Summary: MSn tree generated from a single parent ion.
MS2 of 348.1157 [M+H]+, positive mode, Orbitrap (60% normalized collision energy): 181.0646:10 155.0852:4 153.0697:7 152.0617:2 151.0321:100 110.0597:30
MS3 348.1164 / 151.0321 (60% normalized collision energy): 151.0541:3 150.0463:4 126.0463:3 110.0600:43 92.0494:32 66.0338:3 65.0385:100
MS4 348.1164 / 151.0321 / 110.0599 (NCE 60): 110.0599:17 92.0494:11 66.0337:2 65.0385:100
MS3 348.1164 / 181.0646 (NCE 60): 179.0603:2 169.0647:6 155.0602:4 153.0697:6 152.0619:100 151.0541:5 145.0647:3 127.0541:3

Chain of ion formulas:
C20H18N3OS+, minus C13H11NO gives C7H7N2S+
C20H18N3OS+, minus C7H9N3S gives C13H9O+
Question: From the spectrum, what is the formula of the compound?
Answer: C20H17N3OS
Question: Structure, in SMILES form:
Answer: Cc1ccnc(NC(=S)NC(=O)c2ccc(-c3ccccc3)cc2)c1
